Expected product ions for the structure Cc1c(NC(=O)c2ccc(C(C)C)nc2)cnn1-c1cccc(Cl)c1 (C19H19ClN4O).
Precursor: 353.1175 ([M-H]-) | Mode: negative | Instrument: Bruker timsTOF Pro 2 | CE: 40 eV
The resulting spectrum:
120.082 43 C8H10N-
135.996 17
163.088 32 C9H11N2O-
177.023 24 C9H6ClN2-
191.002 100
205.018 82 C10H6ClN2O-
311.083 36
326.110 14
CCS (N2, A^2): 195.8
